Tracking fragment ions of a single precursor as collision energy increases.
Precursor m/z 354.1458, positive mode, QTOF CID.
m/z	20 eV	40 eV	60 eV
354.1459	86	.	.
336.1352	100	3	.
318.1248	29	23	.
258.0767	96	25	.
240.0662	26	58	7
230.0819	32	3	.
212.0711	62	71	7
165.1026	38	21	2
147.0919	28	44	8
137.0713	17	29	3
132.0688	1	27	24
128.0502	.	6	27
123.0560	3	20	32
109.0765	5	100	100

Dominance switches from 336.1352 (C19H18N3O3+) to 109.0765 (C6H9N2+) across the collision energy range.
1. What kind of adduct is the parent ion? [M+H]+
2. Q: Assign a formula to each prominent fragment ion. 336.1352 C19H18N3O3+; 318.1248 C19H16N3O2+; 258.0767 C14H12NO4+; 240.0662 C14H10NO3+; 230.0819 C13H12NO3+; 212.0711 C13H10NO2+; 165.1026 C9H13N2O+; 147.0919 C9H11N2+
3. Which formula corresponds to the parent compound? C19H19N3O4
4. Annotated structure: Cc1nn(C)cc1C1OCCC1NC(=O)c1coc(=O)c2ccccc12
